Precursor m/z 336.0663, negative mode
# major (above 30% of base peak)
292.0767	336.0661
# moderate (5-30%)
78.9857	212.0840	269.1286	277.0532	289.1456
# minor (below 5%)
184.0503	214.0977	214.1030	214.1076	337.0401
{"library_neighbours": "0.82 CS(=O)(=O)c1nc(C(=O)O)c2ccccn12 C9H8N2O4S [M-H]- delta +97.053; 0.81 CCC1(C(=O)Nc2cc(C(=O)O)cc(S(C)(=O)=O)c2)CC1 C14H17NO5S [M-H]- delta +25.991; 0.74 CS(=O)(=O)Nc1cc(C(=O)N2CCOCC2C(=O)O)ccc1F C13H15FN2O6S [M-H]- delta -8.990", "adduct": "[M-H]-", "candidate_formulas": "C10H11F4N7S (+0.9 ppm), C14H15N3O5S (+1.0 ppm), C9H13F2N7O3S (-9.8 ppm); 92 CHNOPSFCl formulas within 10 ppm", "formula": "C14H15N3O5S", "smiles": "CS(=O)(=O)c1nc(C(=O)N2CCCC2C(=O)O)c2ccccn12", "instrument": "Bruker timsTOF Pro 2", "collision_energy": "20 eV", "ccs": "180.9"}
